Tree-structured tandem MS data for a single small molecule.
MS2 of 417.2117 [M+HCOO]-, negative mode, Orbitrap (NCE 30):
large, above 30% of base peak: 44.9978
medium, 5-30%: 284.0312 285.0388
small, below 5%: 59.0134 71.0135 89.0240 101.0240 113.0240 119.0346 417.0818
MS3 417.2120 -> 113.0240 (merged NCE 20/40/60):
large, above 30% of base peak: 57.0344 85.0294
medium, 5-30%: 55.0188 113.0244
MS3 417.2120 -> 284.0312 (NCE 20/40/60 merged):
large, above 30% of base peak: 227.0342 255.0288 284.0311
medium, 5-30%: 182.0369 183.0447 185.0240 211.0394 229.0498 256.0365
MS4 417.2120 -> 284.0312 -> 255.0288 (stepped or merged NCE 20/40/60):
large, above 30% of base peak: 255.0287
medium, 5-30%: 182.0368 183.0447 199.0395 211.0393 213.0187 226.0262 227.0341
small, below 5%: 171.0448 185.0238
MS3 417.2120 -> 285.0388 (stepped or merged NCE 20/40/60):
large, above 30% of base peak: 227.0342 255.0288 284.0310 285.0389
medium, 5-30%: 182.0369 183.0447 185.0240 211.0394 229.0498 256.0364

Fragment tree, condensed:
C20H33O9- -(C15H28O6)-> C5H5O3-
- Formula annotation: C19H32O7
- Predicted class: Lipids and lipid-like molecules > Fatty Acyls > Fatty acyl glycosides
- Best-matching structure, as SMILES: C(C)(CCC1=C(C)C(=O)CCC1(C)C)OC1OC(CO)C(O)C(O)C1O
- Give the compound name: Megastigm-5-en-4-one 9-glucoside
